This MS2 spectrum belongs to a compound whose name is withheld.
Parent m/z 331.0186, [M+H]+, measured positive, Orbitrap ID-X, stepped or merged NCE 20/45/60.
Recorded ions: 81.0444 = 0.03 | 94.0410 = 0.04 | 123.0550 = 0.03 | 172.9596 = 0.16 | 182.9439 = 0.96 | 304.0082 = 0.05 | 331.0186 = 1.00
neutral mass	330.0116
formula	C14H11BrN4O
smiles	Cc1cc2ncc(NC(=O)c3cccc(Br)c3)cn2n1
